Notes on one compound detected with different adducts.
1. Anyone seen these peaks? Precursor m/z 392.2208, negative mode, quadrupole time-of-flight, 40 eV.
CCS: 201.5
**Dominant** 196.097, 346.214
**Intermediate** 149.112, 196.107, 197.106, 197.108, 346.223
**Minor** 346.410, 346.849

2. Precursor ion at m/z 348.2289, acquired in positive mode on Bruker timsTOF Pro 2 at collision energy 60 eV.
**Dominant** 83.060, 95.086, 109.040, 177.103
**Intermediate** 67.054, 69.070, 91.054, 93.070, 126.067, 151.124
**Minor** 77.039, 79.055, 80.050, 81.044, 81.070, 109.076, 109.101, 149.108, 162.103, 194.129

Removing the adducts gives 347.2226 from 392.2208 as [M+HCOO]-; 347.2216 from 348.2289 as [M+H]+.
Formula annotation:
C19H29N3O3
What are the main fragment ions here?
from the [M+HCOO]- precursor, 346.214 C19H28N3O3-; 197.106 C10H15NO3-; 196.097 C10H14NO3-
Propose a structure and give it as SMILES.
Cn1nc(C2CCCC2)cc1C(=O)NCC1CCC(CC(=O)O)CC1
